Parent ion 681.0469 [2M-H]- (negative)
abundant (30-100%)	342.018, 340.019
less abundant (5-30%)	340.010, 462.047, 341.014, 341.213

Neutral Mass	341.0263
Formula	C14H16BrNO4
Instrument	Bruker timsTOF Pro 2
Collision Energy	20 eV
Ccs	227.7
